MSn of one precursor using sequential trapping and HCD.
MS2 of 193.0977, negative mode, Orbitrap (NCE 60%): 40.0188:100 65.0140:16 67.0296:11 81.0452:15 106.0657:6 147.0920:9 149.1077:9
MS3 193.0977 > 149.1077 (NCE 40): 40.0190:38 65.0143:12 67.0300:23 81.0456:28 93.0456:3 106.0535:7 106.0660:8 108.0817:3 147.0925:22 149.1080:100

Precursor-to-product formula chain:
C10H13N2O2- -(CO2)-> C9H13N2-
adduct	[M-H]-
formula	C10H14N2O2
smiles	O=C(O)c1cc(C2CCCCC2)[nH]n1
